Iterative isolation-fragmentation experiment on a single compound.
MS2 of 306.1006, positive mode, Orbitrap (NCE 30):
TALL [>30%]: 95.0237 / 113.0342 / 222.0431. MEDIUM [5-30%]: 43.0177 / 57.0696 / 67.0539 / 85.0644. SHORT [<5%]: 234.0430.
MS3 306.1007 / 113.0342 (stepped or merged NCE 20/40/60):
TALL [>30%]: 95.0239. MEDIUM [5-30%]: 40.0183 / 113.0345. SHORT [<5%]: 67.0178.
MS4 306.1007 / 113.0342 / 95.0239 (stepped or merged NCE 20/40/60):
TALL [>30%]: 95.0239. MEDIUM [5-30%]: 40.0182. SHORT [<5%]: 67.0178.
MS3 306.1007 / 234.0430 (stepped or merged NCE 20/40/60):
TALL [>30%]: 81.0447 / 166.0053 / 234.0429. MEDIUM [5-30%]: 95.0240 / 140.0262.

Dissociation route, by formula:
C15H17ClN3O2+, minus C4H8O gives C11H9ClN3O+
{"adduct": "[M+H]+", "formula": "C15H16ClN3O2", "smiles": "c1cc(C(=O)Nc2cccc(Cl)c2)n(C2CCOCC2)n1"}
